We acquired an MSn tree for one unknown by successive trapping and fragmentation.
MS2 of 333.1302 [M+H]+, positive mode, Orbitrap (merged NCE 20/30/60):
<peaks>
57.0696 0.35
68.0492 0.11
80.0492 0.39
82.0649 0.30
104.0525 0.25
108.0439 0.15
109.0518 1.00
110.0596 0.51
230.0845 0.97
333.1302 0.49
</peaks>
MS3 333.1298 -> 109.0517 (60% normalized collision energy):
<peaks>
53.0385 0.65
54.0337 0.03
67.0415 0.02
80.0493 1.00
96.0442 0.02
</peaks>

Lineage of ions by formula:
C14H25N2O3S2+ -(C8H18NO2S2)-> C6H7NO+
Provide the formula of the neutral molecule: C14H24N2O3S2
What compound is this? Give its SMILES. C1CSCCN1C(CNS(=O)(=O)CC(C)C)c1ccoc1
